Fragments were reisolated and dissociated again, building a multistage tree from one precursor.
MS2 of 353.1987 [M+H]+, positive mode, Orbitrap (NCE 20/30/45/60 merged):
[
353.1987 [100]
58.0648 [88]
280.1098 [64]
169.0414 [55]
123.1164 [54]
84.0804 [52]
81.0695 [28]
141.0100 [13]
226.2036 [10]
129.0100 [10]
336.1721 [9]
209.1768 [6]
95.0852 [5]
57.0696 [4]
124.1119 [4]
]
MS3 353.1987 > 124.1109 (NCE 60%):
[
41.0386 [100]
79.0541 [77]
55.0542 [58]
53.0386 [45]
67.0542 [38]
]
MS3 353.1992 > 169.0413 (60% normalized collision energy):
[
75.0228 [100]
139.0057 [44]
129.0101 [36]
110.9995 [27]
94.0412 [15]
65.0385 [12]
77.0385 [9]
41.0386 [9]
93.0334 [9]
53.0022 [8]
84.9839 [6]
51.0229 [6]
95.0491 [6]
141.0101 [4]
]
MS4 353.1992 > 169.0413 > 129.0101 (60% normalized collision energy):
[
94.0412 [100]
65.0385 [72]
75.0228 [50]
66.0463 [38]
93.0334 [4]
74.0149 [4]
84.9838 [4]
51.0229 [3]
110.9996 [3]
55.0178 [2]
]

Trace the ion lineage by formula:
C19H30ClN2O2+ -(C10H20N2O)-> C9H10ClO+ -(C3H4)-> C6H6ClO+
Question: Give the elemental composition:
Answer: C19H29ClN2O2
Question: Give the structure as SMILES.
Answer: CC1(C)CC(NC(=O)C(C)(C)Oc2ccc(Cl)cc2)CC(C)(C)N1
